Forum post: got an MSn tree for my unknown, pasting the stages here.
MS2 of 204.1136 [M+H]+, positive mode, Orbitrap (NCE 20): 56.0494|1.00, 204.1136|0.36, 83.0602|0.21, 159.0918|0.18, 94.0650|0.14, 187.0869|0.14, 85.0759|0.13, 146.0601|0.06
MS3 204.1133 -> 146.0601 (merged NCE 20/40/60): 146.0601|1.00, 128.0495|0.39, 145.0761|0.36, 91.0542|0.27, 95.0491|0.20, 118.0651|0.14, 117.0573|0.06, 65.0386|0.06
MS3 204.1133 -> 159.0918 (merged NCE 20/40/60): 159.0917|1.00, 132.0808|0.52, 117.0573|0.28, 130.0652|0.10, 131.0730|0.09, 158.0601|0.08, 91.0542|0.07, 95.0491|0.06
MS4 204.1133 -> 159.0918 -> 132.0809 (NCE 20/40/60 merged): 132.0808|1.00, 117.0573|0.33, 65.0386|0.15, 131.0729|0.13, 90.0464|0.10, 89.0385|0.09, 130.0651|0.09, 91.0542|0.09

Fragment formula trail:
C11H14N3O+ -(C2H6N2)-> C9H8NO+
C11H14N3O+ -(CH3NO)-> C10H11N2+ -(CHN)-> C9H10N+
- Identify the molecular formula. C11H13N3O
- Assigned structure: c1(-n2c(=O)c(N)c(C)n2C)ccccc1
- Chemical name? 4-Aminoantipyrine
